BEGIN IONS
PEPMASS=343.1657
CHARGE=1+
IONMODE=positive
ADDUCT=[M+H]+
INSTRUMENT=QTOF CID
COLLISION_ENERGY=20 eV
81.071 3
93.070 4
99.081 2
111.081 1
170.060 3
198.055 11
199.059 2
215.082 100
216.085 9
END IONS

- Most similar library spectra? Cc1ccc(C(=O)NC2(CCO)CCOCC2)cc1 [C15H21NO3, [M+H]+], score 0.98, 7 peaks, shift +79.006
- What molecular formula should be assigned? C19H22N2O4
- MS2 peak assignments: 215.082 C12H11N2O2+; 198.055 C12H8NO2+; 170.060 C11H8NO+; 93.070 C7H9+; 81.071 C6H9+
- Which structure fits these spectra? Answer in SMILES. O=C(NC1(CCO)CCOCC1)c1noc2c1CCc1ccccc1-2
